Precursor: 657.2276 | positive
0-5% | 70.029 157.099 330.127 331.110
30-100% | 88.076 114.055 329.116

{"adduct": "[2M+H]+", "neutral_mass": "328.1093", "formula": "C14H20N2O5S", "smiles": "CS(=O)(=O)c1ccc(OCCNC(=O)N2CCOCC2)cc1", "instrument": "Bruker timsTOF Pro 2", "collision_energy": "stepped 20/40/60 eV", "ccs": "233.1"}
